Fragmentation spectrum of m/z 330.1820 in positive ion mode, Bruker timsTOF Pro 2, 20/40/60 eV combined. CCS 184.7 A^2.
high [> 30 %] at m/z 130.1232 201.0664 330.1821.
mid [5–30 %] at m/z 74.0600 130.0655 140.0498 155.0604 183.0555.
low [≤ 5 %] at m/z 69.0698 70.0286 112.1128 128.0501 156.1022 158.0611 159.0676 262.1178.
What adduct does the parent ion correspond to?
[M+H]+
Best-matching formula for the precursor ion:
C18H24N3O3+
Major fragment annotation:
201.0664 C11H9N2O2+; 183.0555 C11H7N2O+; 130.1232 C7H16NO+; 130.0655 C9H8N+; 74.0600 C3H8NO+
State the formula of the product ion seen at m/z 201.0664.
C11H9N2O2+
What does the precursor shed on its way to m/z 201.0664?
C7H15NO
Formula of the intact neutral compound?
C18H23N3O3
Proposed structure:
c1(=O)cc(CNC(=O)N2CCOC(CCC)C2)c2ccccc2[nH]1
